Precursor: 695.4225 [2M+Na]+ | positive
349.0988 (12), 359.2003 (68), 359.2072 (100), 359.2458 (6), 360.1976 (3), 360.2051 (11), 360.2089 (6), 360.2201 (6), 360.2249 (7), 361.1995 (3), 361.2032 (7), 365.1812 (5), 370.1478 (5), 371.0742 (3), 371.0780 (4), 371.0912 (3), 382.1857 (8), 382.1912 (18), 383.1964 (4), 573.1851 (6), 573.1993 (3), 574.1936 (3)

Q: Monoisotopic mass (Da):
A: 336.2161
Q: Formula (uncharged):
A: C17H28N4O3
Q: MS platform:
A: Bruker timsTOF Pro 2
Q: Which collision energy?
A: 20 eV
Q: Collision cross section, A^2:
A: 258.3
